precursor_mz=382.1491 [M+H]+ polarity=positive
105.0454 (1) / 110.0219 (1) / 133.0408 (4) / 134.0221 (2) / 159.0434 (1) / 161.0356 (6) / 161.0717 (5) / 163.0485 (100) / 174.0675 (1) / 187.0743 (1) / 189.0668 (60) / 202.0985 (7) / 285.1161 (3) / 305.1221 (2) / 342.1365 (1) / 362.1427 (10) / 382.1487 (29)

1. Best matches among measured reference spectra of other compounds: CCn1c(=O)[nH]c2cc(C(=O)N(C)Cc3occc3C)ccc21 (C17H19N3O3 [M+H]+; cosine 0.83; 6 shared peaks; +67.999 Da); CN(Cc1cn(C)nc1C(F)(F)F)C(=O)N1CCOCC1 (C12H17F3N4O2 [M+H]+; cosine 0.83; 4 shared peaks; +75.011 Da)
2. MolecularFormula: C17H18F3N5O2
3. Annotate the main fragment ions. 362.1427 C17H18F2N5O2+; 189.0668 C10H9N2O2+; 163.0485 C6H6F3N2+
4. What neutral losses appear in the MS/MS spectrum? FH (hydrogen fluoride) to 362.1427
5. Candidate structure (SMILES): CCn1c(=O)[nH]c2cc(C(=O)N(C)Cc3cn(C)nc3C(F)(F)F)ccc21
6. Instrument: Bruker timsTOF Pro 2
7. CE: stepped 20/40/60 eV
8. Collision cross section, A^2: 188.7
